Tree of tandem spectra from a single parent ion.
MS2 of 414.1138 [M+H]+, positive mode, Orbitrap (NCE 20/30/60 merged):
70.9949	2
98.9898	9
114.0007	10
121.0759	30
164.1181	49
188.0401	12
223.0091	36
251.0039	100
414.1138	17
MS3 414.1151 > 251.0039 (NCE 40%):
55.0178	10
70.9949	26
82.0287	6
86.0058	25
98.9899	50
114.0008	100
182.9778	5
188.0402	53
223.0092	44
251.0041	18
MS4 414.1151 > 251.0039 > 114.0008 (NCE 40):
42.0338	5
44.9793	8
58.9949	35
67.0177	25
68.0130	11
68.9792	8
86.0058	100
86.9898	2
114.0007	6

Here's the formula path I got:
C20H21ClN5OS+ -(C9H13N3)-> C11H8ClN2OS+
1. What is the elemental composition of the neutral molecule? C20H20ClN5OS
2. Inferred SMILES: O=C(Cc1csc(Nc2cccc(Cl)c2)n1)N1CCN(c2ccccn2)CC1
